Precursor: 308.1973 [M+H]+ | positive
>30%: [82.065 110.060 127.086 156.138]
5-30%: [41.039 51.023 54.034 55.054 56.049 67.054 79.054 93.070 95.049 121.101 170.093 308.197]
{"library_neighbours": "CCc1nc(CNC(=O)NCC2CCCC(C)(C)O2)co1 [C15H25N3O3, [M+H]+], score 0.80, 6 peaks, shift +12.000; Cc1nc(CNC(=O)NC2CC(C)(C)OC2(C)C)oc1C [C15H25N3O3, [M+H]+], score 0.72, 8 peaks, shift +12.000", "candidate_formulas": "C16H25N3O3 (+1.4 ppm), C13H26FN3O4 (-2.3 ppm), C11H26ClN7O (+4.2 ppm); 8 CHNOPSFCl formulas within 5 ppm", "formula": "C16H25N3O3", "smiles": "CCc1nc(CNC(=O)NC2CCOC23CCCCC3)co1", "name": "3-[(2-ethyl-1,3-oxazol-4-yl)methyl]-1-{1-oxaspiro[4.5]decan-4-yl}urea", "instrument": "Orbitrap ID-X, MSn scans merged into one pseudo-MS2", "collision_energy": "merged NCE 20/30/40/60"}
